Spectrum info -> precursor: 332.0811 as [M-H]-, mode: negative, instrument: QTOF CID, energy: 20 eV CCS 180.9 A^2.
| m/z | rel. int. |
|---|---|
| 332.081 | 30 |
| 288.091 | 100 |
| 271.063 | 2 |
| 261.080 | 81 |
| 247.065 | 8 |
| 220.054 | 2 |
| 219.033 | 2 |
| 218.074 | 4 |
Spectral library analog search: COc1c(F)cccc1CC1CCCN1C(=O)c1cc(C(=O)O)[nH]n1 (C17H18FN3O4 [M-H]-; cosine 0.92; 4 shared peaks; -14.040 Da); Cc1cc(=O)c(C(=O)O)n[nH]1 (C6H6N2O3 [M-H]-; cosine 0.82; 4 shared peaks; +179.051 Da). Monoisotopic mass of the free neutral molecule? 333.0880. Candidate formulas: C16H16ClN3O3 (+1.1 ppm), C16H16ClF4N (-7.1 ppm), C10H14F2N7O2P (-9.3 ppm); 74 CHNOPSFCl formulas within 10 ppm. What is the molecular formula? C16H16ClN3O3. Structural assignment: c1cc(Cl)ccc1C1CCCCN1C(=O)c1cc(C(=O)O)[nH]n1.
